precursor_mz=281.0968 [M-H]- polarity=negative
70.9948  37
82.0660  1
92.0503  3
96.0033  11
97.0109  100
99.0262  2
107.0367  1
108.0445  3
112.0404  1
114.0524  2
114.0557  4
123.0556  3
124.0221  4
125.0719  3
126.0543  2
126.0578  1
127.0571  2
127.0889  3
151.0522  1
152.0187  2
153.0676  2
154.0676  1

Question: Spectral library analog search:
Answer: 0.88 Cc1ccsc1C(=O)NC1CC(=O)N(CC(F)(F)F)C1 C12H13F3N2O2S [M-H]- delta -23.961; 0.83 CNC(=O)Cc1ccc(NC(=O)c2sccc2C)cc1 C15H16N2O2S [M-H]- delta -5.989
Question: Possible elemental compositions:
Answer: C13H18N2O3S (+0.9 ppm), C16H14F4 (+3.2 ppm), C14H11FN6 (+4.1 ppm), C7H19N6O2PS (+4.6 ppm), C9H18N2O8 (-7.9 ppm); 32 CHNOPSFCl formulas within 10 ppm
Question: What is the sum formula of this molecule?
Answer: C13H18N2O3S
Question: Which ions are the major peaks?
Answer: 125.0719 C6H9N2O-, 124.0221 C6H6NS-, 114.0557 C5H8NO2-, 97.0109 C5H5S-, 96.0033 C5H4S-, 92.0503 C6H6N-
Question: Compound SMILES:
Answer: Cc1ccsc1CNC(=O)CN1CCCC1C(=O)O
Question: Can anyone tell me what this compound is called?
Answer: (2R)-1-({[(3-methylthiophen-2-yl)methyl]carbamoyl}methyl)pyrrolidine-2-carboxylic acid
Question: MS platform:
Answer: Bruker timsTOF Pro 2
Question: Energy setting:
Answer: 60 eV
Question: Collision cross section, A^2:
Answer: 167.4
